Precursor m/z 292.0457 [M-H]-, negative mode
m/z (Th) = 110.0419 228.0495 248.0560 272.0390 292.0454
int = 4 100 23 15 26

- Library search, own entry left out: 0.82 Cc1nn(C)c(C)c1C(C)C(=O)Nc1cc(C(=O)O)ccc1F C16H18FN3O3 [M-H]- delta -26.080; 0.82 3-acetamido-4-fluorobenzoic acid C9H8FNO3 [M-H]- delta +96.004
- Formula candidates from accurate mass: C14H12FNO3S (+2.7 ppm), C9H8ClN9O (-3.6 ppm), C13H15Cl2F2N (-6.8 ppm); 50 CHNOPSFCl formulas within 10 ppm
- What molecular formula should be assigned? C14H12FNO3S
- Exercise: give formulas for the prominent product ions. 272.0390 C14H10NO3S-, 248.0560 C13H11FNOS-, 110.0419 C6H5FN-
- Degrees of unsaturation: 9
- SMILES: CC(C(=O)Nc1cc(C(=O)O)ccc1F)c1ccsc1
- MS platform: Bruker timsTOF Pro 2
- Collision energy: 20 eV
- CCS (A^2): 166.6
